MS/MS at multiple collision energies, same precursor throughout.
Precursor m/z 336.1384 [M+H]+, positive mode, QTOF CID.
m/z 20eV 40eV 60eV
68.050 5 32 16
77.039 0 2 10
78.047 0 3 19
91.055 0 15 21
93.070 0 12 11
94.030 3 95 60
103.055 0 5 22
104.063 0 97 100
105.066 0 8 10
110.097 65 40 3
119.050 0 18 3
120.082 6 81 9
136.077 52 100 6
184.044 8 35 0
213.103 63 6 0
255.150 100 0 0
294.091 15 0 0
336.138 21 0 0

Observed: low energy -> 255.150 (C16H19N2O+) base peak; high energy -> 104.063 (C8H8+) base peak.
{"fragments": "294.091 C13H16N3O3S+, 255.150 C16H19N2O+, 213.103 C13H13N2O+, 184.044 C8H10NO2S+, 136.077 C8H10NO+, 120.082 C8H10N+, 119.050 C8H7O+, 110.097 C7H12N+", "formula": "C16H21N3O3S", "smiles": "CC(C)n1cccc1C(=O)NCc1ccc(CS(N)(=O)=O)cc1"}
